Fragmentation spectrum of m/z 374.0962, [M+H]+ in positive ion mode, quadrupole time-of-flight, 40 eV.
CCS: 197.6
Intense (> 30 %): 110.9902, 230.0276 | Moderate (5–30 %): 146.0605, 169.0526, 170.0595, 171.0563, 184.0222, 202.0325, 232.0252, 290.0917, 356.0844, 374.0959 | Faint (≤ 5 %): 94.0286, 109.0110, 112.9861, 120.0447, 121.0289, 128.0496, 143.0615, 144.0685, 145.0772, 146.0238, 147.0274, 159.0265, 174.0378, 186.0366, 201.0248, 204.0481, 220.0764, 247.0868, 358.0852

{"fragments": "356.0844 C21H14N3OS+, 230.0276 C12H8NO2S+, 202.0325 C11H8NOS+, 184.0222 C11H6NS+, 110.9902 C5H3OS+", "neutral_losses": "H2O (water) to 356.0844", "formula": "C21H15N3O2S", "groups": "amide, benzene ring, pyridine, thiophene", "smiles": "O=C(Nc1cnc2ccccc2c1)c1cccc(NC(=O)c2cccs2)c1"}
